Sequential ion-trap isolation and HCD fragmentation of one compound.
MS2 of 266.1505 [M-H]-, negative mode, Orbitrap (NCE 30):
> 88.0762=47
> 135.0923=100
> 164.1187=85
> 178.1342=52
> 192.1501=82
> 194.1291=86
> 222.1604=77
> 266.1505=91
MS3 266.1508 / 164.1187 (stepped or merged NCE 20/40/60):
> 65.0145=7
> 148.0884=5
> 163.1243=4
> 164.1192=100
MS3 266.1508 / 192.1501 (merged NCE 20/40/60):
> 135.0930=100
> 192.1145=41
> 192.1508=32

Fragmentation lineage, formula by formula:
C13H20N3O3-, minus C4H6O3 gives C9H14N3-
C13H20N3O3-, minus C2H2O3 gives C11H18N3-
Formula	C13H21N3O3
Smiles	CCN(CCO)c1cc(C(C)(C)C)nc(C(=O)O)n1
